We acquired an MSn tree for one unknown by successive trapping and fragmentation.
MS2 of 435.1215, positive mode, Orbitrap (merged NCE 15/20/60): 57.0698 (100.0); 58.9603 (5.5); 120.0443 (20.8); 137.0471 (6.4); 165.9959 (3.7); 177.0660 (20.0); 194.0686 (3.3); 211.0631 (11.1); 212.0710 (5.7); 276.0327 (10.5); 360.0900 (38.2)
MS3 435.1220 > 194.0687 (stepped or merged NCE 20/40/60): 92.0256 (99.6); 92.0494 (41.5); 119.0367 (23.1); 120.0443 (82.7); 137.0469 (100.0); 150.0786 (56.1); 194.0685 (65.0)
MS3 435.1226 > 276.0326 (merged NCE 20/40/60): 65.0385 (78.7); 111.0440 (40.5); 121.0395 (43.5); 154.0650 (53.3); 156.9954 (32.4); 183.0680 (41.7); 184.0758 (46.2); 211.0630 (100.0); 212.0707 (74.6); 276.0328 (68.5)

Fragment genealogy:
C20H23N2O7S+ -(C11H13O4S)-> C9H10N2O3+
C20H23N2O7S+ -(C7H13NO3)-> C13H10NO4S+
- How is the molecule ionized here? [M+H]+
- Give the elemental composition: C20H22N2O7S
- Which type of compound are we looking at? Benzoic acids and derivatives
- Library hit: Sivelestat
- Resolved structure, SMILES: CC(C)(C)C(=O)Oc1ccc(S(=O)(=O)Nc2ccccc2C(=O)NCC(=O)O)cc1
